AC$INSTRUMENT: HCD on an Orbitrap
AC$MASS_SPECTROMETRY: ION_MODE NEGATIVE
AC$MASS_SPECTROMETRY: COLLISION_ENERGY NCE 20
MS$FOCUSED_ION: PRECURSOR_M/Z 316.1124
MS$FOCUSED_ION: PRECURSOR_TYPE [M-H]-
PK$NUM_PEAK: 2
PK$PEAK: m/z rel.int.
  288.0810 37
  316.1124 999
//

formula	C16H19N3O2S
neutral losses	C2H4 (ethylene) to 288.0810
smiles	Cc1nc(Nc2ccc(S(C)(=O)=O)cc2)cc(C2CCC2)n1
